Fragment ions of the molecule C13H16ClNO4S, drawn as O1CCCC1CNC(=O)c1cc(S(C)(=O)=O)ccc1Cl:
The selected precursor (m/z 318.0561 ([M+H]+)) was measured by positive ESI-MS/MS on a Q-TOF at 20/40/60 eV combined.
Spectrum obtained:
strong (>30%): 318.0568 216.9729
medium (5-30%): 300.0456 233.9995 188.9776 137.9873 109.9921 107.0130 85.0649 77.0389 67.0544
weak (<5%): 141.0103
